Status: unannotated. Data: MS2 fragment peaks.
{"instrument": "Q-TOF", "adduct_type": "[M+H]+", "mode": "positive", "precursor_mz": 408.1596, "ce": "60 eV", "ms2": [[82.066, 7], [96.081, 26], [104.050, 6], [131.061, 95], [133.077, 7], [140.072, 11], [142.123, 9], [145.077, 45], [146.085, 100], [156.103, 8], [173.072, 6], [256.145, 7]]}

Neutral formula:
C19H25N3O5S
Tentative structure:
CCOC(=O)C1CCCCN1C(=O)Cn1c(CS(C)(=O)=O)nc2ccccc21
